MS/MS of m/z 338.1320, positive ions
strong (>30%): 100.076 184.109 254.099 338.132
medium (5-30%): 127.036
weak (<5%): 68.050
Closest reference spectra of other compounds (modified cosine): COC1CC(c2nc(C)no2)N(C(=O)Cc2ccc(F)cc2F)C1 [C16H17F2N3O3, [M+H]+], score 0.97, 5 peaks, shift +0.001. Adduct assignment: [M+H]+. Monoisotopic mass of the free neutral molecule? 337.1238. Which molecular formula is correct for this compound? C16H17F2N3O3. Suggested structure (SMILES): n1oc(C2CC(OC)CN2C(=O)Cc2cc(F)ccc2F)nc1C. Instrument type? Bruker timsTOF Pro 2. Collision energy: 20 eV. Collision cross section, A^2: 171.8.
